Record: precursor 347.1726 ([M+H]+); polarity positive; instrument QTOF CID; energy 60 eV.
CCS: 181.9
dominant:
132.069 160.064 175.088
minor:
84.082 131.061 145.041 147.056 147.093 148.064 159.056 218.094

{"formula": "C17H22N4O4", "groups": "carboxylic acid, methoxy, urea, benzene ring, piperidine, imidazole", "smiles": "N1(C(=O)NCc2nc3cc(OC)ccc3n2C)CCCC(C(=O)O)C1"}
